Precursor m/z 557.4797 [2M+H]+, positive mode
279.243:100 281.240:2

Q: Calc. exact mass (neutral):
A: 278.2358
Q: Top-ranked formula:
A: C17H30N2O
Q: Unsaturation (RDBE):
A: 4
Q: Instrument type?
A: Bruker timsTOF Pro 2
Q: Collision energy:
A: 20 eV
Q: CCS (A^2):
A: 243.8
